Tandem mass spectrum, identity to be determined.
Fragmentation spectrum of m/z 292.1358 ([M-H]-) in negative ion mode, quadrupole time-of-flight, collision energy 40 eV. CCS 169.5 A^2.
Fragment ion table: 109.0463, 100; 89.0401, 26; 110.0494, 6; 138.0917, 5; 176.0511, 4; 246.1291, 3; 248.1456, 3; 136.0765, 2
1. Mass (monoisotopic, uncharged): 293.1427
2. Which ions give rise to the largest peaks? 138.0917 C8H12NO-; 109.0463 C7H6F-; 89.0401 C7H5-
3. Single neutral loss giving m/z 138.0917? C8H7FO2
4. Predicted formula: C16H20FNO3
5. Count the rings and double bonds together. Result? 7
6. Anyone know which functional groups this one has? carboxylic acid, amide, benzene ring, piperidine, aryl fluoride
7. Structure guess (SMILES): C1(CCC(=O)O)CCCN(C(=O)c2cc(C)cc(F)c2)C1
8. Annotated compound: 3-[1-(3-fluoro-5-methylbenzoyl)piperidin-3-yl]propanoic acid
